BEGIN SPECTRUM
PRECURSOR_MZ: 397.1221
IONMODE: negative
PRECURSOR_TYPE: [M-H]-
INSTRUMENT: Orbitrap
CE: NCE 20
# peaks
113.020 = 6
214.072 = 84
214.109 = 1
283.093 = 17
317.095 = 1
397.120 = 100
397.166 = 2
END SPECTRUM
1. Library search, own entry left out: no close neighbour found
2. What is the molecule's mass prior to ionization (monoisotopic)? 398.1303
3. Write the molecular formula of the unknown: C19H16F2N6O2
4. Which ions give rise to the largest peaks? 214.072 C10H8N5O-; 113.020 C6H3F2-
5. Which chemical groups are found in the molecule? amide; benzene ring; furan; pyrazole; pyrimidine; aryl fluoride
6. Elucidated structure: O=C(NCCn1ncc2c(NCc3ccco3)ncnc21)c1ccc(F)cc1F
